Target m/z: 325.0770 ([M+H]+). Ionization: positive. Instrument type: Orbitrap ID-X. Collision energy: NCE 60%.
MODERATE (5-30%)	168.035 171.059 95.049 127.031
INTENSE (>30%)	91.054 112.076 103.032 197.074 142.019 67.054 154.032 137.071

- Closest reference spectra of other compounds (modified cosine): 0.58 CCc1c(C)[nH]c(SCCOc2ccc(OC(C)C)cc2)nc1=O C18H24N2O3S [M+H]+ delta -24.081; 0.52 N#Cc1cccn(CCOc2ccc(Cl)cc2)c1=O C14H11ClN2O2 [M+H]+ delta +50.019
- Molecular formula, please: C15H17ClN2O2S
- Looking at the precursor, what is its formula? C15H18ClN2O2S+
- Substructures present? thioether, benzene ring, pyrimidine, aryl chloride
- Structure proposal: CCCc1cc(=O)nc(SCCOc2ccc(Cl)cc2)[nH]1
